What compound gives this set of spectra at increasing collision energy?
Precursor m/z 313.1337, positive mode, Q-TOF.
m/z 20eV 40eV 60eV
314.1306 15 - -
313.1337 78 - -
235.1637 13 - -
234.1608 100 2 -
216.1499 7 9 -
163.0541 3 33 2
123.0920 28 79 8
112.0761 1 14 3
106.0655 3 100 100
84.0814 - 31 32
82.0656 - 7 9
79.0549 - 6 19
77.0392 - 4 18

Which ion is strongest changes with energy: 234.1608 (C13H20N3O+) at the low end, 106.0655 (C7H8N+) at the high end.
- How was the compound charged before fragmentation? [M+H]+
- Key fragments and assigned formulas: 234.1608 C13H20N3O+; 123.0920 C7H11N2+; 112.0761 C6H10NO+; 106.0655 C7H8N+; 84.0814 C5H10N+; 79.0549 C6H7+; 77.0392 C6H5+
- Molecular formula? C13H20N4O3S
- Which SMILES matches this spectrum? Cc1cccnc1CNC(=O)C1CCN(S(N)(=O)=O)CC1
